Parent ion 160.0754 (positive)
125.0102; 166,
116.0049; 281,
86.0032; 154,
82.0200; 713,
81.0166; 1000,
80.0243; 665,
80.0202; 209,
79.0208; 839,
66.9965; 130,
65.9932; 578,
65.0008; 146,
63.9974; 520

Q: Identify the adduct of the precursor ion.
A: [M+H-H2O]+
Q: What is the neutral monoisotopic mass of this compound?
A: 177.0790
Q: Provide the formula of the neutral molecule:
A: C10H11NO2
Q: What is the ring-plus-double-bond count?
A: 6
Q: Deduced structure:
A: c1cc2c(c(C(=O)O)c1)CCCN2
Q: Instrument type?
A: Orbitrap ID-X
Q: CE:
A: merged NCE 20/30/60
